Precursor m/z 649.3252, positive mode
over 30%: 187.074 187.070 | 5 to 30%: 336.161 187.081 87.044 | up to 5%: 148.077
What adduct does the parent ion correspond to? [2M+Na]+. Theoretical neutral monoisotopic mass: 313.1678. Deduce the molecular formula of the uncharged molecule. C19H23NO3. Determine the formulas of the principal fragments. 187.074 C12H11O2+. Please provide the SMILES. Cc1ccc(C)c2c(C)c(C(=O)NC3(C4CCOC4)CC3)oc12. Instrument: Bruker timsTOF Pro 2. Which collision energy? 60 eV. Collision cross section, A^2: 246.6.
